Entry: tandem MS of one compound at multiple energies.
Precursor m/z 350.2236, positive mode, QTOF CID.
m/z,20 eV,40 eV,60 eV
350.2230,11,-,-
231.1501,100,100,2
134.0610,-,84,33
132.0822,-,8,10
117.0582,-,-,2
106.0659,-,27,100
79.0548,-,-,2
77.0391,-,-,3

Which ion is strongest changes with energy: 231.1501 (C14H19N2O+) at the low end, 106.0659 (C7H8N+) at the high end.
Precursor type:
[M+H]+
For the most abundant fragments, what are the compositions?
231.1501 C14H19N2O+; 134.0610 C8H8NO+; 132.0822 C9H10N+; 106.0659 C7H8N+
Formula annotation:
C22H27N3O
Structure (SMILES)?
NC(=O)c1ccc(CN2CCC(CN3CCc4ccccc43)CC2)cc1
